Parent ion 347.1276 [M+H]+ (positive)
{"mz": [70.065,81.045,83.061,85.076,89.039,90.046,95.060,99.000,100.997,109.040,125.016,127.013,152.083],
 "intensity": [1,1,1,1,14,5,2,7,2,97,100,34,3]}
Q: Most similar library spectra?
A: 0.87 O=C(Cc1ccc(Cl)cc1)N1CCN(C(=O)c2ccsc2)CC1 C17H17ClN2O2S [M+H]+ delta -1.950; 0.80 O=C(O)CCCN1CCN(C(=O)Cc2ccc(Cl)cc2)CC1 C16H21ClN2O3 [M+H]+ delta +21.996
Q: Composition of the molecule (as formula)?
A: C17H19ClN4O2
Q: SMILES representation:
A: Cn1nccc1C(=O)N1CCN(C(=O)Cc2ccccc2Cl)CC1
Q: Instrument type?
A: Bruker timsTOF Pro 2
Q: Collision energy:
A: 60 eV
Q: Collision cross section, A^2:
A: 177.2
